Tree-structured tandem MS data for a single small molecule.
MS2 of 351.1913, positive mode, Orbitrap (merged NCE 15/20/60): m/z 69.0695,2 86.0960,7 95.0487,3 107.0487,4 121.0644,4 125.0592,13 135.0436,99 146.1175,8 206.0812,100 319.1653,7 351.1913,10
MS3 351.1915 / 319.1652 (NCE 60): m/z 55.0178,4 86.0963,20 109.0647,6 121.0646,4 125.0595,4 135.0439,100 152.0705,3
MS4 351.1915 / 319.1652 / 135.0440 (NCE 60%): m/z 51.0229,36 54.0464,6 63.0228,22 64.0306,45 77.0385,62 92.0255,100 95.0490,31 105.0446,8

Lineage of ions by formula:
C18H27N2O5+, minus CH4O gives C17H23N2O4+, minus C9H16N2O2 gives C8H7O2+
1. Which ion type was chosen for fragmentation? [M+H]+
2. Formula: C18H26N2O5
3. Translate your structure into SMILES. COC(=O)C(CC(C)C)NC(=O)CCNC(=O)c1cccc(OC)c1
